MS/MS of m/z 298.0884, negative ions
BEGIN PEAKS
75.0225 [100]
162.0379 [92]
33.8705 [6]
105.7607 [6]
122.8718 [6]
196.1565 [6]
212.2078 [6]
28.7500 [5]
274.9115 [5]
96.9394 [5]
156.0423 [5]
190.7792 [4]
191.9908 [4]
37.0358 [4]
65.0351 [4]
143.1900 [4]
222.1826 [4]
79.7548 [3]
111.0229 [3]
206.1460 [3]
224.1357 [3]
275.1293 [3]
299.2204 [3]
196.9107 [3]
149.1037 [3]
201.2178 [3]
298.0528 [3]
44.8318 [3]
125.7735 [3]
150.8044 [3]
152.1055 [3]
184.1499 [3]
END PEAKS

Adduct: [M-H]-
Q: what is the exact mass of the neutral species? 299.0958
Candidate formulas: C17H14FNO3 (-0.3 ppm), C11H15FN5O2P (+3.1 ppm), C17H17NO2S (-7.8 ppm), C9H15F2N3O6 (+9.3 ppm); 40 CHNOPSFCl formulas within 10 ppm
Molecular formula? C17H14FNO3
What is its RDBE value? 11
What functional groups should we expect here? carboxylic acid, amide, benzene ring, aryl fluoride
What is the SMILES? c1cc2c(cc1C(=O)O)CN(C(=O)c1cccc(F)c1)CC2
Instrument: Bruker timsTOF Pro 2
Collision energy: 60 eV
CCS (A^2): 186.8
